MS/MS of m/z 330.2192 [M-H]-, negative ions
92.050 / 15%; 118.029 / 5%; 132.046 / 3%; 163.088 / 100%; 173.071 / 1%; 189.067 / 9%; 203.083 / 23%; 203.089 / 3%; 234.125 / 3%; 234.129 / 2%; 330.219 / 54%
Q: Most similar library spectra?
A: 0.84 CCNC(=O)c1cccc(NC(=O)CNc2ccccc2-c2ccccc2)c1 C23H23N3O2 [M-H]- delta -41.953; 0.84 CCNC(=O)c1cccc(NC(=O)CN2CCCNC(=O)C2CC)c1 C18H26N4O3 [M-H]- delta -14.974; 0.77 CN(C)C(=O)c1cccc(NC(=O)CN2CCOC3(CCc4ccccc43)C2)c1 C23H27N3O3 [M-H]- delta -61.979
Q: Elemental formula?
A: C19H29N3O2
Q: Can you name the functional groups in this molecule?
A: amide; tertiary amine; benzene ring
Q: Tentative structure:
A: CCNC(=O)c1cccc(NC(=O)CN(C)C2CCC(C)CC2)c1
Q: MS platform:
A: Bruker timsTOF Pro 2
Q: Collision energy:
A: 40 eV
Q: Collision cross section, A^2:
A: 191.9
